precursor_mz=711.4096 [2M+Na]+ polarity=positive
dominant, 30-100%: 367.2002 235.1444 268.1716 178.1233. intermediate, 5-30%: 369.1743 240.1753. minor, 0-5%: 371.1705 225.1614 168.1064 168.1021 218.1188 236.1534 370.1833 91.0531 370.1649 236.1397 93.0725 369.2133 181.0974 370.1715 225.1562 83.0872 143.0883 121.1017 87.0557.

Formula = C20H28N2O3
Fragments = 367.2002 C20H28N2NaO3+; 235.1444 C13H19N2O2+; 178.1233 C11H16NO+
Smiles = COc1ccc(C2CCN(C(=O)CNC(=O)CC3CCCC3)C2)cc1
Instrument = Bruker timsTOF Pro 2
Collision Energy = 60 eV
Ccs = 276.0
